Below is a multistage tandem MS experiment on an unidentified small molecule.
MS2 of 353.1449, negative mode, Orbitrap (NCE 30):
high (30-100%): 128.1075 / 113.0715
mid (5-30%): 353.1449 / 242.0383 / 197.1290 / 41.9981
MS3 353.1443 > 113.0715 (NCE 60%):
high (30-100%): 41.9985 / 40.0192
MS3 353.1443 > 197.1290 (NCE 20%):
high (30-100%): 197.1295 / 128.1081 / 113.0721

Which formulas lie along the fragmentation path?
C18H23ClFN2O2- -(C13H14ClFO)-> C5H9N2O-
C18H23ClFN2O2- -(C8H6ClF)-> C10H17N2O2-
ADDUCT: [M-H]-
FORMULA: C18H24ClFN2O2
SMILES: CN(CC1(O)CCCC1)C(=O)NC1CC(c2ccc(F)c(Cl)c2)C1
